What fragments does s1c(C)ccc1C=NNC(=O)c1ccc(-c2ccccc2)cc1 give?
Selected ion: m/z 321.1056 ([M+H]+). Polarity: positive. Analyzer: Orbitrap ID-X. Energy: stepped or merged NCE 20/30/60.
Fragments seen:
above 30% of base peak | 124.021 153.070 181.065 321.106
5-30% | 97.010 152.062 196.076 223.087
